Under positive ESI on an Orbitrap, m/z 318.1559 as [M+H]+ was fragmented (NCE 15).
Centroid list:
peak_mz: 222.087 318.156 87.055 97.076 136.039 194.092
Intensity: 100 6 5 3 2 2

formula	C15H19N5O3
groups	imide, urea, furan, pyrazole
smiles	Cc1cc(C)n(C(CNC(=O)N2CCNC2=O)c2ccco2)n1
